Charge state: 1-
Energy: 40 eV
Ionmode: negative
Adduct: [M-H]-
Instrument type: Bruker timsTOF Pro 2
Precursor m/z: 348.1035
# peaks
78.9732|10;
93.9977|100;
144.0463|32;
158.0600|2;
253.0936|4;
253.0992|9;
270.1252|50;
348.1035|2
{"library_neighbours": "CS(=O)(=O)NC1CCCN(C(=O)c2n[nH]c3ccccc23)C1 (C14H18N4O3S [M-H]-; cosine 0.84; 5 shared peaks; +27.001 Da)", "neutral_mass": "349.1096", "candidate_formulas": "C16H16F5NO2 (+1.9 ppm), C16H19N3O4S (+3.3 ppm), C9H19F3N5O4P (-5.4 ppm), C11H24ClNO9 (-9.1 ppm), C16H16FN3O5 (+9.7 ppm); 86 CHNOPSFCl formulas within 10 ppm", "formula": "C16H19N3O4S", "precursor_ion": "C16H18N3O4S-", "rdbe": "9", "smiles": "CS(=O)(=O)NC1CCCN(C(=O)c2cc3ccccc3[nH]c2=O)C1"}
